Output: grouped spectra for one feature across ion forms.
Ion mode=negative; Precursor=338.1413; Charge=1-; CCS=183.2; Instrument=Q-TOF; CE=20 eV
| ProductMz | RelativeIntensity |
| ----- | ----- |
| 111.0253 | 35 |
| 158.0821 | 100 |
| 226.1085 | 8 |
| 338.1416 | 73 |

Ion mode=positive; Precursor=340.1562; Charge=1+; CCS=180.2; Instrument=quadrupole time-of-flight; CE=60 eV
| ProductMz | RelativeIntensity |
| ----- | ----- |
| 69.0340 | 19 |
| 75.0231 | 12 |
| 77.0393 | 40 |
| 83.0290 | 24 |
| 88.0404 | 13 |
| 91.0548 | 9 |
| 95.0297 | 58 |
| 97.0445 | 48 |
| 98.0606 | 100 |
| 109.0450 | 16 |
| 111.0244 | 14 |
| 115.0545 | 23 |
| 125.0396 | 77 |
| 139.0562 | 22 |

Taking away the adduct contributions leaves 339.1486 from 338.1413 as [M-H]-; 339.1489 from 340.1562 as [M+H]+.
Formula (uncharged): C17H22FNO5
Peak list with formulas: from the [M-H]- precursor, 226.1085 C11H16NO4-, 158.0821 C7H12NO3-, 111.0253 C6H4FO-
What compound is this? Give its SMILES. C1CC(N(CC(=O)O)C(=O)CCCOc2ccccc2F)CCO1
